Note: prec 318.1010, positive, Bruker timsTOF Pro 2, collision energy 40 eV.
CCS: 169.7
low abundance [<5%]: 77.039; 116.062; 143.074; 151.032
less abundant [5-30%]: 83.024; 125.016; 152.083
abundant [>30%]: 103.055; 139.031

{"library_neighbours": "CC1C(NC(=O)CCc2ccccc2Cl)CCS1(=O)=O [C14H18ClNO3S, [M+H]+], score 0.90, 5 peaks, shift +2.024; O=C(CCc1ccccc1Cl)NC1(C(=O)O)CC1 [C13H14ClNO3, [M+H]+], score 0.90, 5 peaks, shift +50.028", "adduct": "[M+H]+", "formula": "C16H16ClN3O2", "diagnostic_ions": "125.016 = chlorobenzyl; 77.039 = phenyl", "smiles": "c1ccc(Cl)cc1CCc1nc(-c2coc(CCC)n2)no1"}
